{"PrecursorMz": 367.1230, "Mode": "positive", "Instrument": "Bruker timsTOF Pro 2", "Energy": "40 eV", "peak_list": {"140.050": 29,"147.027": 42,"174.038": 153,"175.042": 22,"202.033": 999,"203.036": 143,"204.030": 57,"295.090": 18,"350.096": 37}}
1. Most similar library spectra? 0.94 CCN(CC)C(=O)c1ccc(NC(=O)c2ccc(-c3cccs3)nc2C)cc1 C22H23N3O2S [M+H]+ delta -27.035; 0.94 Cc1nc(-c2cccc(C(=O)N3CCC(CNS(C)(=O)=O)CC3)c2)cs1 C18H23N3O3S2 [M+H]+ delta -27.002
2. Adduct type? [M+H]+
3. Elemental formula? C19H18N4O2S
4. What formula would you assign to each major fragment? 350.096 C19H16N3O2S+; 202.033 C11H8NOS+; 174.038 C10H8NS+
5. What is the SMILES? Cc1nc(-c2cccs2)ccc1C(=O)Nc1ccc(CNC(N)=O)cc1
6. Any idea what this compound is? N-{4-[(carbamoylamino)methyl]phenyl}-2-methyl-6-(thiophen-2-yl)pyridine-3-carboxamide
